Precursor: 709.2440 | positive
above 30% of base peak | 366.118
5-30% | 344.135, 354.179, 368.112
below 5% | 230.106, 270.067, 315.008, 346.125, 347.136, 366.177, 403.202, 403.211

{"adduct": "[2M+Na]+", "neutral_mass": "343.1276", "formula": "C16H25NO3S2", "instrument": "Bruker timsTOF Pro 2", "collision_energy": "60 eV", "ccs": "248.1"}
